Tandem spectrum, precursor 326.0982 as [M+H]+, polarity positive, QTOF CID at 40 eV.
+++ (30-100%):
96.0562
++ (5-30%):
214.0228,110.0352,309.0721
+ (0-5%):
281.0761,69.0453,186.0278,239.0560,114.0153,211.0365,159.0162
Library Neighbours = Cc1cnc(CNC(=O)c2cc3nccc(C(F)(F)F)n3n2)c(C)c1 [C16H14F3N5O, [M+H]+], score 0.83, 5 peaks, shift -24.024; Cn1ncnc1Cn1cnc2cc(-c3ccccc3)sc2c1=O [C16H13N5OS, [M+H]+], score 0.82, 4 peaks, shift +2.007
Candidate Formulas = C14H14ClF2N5 (+1.1 ppm), C10H15F3N5O2P (-1.9 ppm), C22H12FNO (+1.9 ppm), C12H10F3N7O (+3.2 ppm), C11H20NO8P (-5.3 ppm); 68 CHNOPSFCl formulas within 10 ppm
Formula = C12H10F3N7O
Fragments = 309.0721 C12H8F3N6O+, 214.0228 C8H3F3N3O+, 110.0352 C4H4N3O+
Neutral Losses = H3N (ammonia) to 309.0721
Groups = amide, pyrazole, pyrimidine, trifluoromethyl
Smiles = Cn1ncc(CNC(=O)c2cc3nccc(C(F)(F)F)n3n2)n1
